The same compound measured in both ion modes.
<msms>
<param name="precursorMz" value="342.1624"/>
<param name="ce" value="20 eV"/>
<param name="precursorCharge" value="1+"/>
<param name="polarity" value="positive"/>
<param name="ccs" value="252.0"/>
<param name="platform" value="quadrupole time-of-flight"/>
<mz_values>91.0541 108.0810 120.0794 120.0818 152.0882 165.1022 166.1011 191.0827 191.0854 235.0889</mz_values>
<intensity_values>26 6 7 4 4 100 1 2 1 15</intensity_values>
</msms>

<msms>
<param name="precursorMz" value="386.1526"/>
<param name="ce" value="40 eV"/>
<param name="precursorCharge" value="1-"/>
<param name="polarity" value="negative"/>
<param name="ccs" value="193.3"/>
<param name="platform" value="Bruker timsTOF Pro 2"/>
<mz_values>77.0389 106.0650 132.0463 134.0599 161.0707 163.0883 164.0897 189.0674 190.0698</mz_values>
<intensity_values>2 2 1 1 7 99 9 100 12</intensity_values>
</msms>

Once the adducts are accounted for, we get 341.1551 from 342.1624 as [M+H]+, 341.1544 from 386.1526 as [M+HCOO]-.
{"formula": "C19H20FN3O2", "fragments": "from the [M+H]+ precursor, 235.0889 C12H12FN2O2+; 165.1022 C9H13N2O+; 120.0794 C8H10N+; 108.0810 C7H10N+; 91.0541 C7H7+", "smiles": "C1(NC(=O)NCC(=O)NCc2ccccc2)CC1c1cccc(F)c1"}
